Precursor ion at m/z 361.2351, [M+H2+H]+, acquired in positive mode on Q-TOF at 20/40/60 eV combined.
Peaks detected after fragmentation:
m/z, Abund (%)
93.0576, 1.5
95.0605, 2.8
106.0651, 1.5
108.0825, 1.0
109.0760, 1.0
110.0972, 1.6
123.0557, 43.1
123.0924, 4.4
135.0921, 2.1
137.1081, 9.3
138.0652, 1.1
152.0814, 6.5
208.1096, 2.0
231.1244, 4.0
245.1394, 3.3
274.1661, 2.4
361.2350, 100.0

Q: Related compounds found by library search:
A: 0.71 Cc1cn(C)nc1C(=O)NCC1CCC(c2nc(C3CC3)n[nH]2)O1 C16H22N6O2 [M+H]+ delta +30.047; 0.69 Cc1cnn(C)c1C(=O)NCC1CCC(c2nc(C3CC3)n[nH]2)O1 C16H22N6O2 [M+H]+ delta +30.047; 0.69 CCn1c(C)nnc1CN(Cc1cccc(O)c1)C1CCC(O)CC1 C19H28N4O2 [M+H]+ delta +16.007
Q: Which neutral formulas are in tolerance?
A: C18H26N6O2 (+1.3 ppm), C13H27ClN10 (+3.6 ppm), C12H28F2N6O4 (-5.1 ppm), C18H28F6 (+7.4 ppm); 42 CHNOPSFCl formulas within 10 ppm
Q: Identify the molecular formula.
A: C18H26N6O2
Q: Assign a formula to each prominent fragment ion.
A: 152.0814 C7H10N3O+; 137.1081 C8H13N2+; 123.0924 C7H11N2+; 123.0557 C6H7N2O+
Q: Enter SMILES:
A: Cn1ncc(C2CC2)c1CNC(=O)c1nn(C)cc1CN1CCC(O)C1
